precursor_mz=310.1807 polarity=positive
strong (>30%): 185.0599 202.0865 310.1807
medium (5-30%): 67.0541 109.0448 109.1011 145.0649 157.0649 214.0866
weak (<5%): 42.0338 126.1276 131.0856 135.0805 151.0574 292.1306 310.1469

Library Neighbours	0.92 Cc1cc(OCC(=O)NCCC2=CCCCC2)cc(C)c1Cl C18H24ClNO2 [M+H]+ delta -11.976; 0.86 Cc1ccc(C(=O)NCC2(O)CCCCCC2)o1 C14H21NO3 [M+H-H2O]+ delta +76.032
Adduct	[M+H]+
Neutral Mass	309.1729
Formula	C20H23NO2
Smiles	O=C(COc1ccc2ccccc2c1)NCCC1=CCCCC1
Instrument	Orbitrap ID-X
Collision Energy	NCE 20%
